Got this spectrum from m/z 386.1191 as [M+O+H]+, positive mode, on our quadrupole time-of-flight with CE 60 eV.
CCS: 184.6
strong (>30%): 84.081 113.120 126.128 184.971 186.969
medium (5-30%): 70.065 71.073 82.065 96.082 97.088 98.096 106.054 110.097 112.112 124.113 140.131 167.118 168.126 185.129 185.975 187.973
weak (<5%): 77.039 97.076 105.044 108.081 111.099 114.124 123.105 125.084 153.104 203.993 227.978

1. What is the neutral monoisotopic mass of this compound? 369.1164
2. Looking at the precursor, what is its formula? C15H25BrN5O2+
3. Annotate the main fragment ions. 184.971 C6H6BrN2+, 126.128 C8H16N+, 113.120 C7H15N+
4. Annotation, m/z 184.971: C6H6BrN2+
5. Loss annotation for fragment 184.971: C9H19N3O2
6. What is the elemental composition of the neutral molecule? C15H24BrN5O
7. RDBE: 6
8. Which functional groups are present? tertiary amine; urea; pyrimidine; aryl bromide
9. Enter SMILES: CC(NC(=O)NCC1CCCCN(C)C1)c1ncc(Br)cn1
